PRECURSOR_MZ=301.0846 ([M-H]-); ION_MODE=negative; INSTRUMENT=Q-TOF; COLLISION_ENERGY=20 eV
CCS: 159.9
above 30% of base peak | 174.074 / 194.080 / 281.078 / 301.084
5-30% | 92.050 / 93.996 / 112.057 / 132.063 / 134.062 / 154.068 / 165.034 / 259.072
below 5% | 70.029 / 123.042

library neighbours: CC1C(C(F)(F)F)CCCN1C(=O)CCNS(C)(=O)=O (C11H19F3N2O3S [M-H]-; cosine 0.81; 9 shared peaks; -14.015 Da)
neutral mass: 302.0912
formula: C10H17F3N2O3S
fragments: 281.078 C10H15F2N2O3S-, 259.072 C8H14F3N2O2S-, 194.080 C8H11F3NO-, 174.074 C8H10F2NO-, 165.034 C4H9N2O3S-, 154.068 C8H9FNO-, 132.063 C6H8F2N-, 93.996 CH4NO2S-
name: N-{3-oxo-3-[3-(trifluoromethyl)piperidin-1-yl]propyl}methanesulfonamide
smiles: CS(=O)(=O)NCCC(=O)N1CCCC(C(F)(F)F)C1
